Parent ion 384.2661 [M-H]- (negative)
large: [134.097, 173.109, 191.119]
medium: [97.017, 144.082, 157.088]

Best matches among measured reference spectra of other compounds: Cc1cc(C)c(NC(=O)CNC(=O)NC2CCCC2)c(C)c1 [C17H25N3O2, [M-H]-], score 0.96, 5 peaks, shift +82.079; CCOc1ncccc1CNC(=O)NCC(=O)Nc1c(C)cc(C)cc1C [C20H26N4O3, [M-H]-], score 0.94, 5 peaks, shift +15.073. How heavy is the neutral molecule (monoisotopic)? 385.2729. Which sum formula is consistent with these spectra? C23H35N3O2. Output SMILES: Cc1cc(C)c(NC(=O)CNC(=O)CN2CCC3(CCCCCC3)C2)c(C)c1. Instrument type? Bruker timsTOF Pro 2. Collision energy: 60 eV. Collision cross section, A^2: 197.9.
